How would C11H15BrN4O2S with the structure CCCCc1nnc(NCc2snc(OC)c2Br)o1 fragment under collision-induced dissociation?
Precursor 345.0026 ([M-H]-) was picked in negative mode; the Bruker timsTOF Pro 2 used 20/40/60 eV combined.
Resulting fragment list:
191.9125 100 C4H3BrNOS-
78.9195 26 Br-
134.8907 22
97.9712 9
345.0033 4 C11H14BrN4O2S-
Collision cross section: 177.5
